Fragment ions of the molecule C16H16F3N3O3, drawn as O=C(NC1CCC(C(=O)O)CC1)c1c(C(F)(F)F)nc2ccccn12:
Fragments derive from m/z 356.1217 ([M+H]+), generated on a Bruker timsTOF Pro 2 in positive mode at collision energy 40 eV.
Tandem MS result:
(356.1222 m/z, 15)  (230.0542 m/z, 11)  (213.0277 m/z, 4)  (190.0419 m/z, 2)  (187.0486 m/z, 100)  (170.0351 m/z, 5)  (167.0424 m/z, 76)
Ion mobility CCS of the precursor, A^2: 180.3
